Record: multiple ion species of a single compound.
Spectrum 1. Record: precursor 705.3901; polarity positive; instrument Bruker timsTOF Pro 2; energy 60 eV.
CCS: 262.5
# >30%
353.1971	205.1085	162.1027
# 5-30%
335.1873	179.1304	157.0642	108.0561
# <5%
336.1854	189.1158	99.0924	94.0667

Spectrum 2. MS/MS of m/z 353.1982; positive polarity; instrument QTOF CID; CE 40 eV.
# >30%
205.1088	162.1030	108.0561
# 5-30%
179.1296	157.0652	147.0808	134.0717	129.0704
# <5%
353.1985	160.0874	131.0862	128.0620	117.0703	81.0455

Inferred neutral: 352.1914 from 705.3901 as [2M+H]+; 352.1909 from 353.1982 as [M+H]+
formula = C20H24N4O2
fragments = from the [M+H]+ precursor, 205.1088 C10H13N4O+; 162.1030 C9H12N3+; 134.0717 C7H8N3+; 129.0704 C10H9+; 108.0561 C5H6N3+
smiles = O=C(NC1CCN(c2cccnn2)CC1)C1(O)CCc2ccccc2C1
